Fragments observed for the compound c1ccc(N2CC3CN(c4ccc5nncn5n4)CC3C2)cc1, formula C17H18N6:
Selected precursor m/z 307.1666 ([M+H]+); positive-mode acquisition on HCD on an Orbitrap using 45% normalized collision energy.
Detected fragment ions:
#1 [44.0494]=21 (C2H6N+)
#2 [69.0445]=3
#3 [82.0649]=13 (C5H8N+)
#4 [106.0650]=8 (C7H8N+)
#5 [107.0602]=5 (C6H7N2+)
#6 [120.0806]=53 (C8H10N+)
#7 [121.0507]=67 (C5H5N4+)
#8 [144.0807]=15 (C10H10N+)
#9 [148.0616]=7 (C6H6N5+)
#10 [156.0806]=15 (C11H10N+)
#11 [158.0963]=16 (C11H12N+)
#12 [162.0773]=12 (C7H8N5+)
#13 [169.0759]=2
#14 [170.0964]=5 (C12H12N+)
#15 [202.1093]=3 (C10H12N5+)
#16 [212.1184]=46
#17 [307.1668]=100 (C17H19N6+)
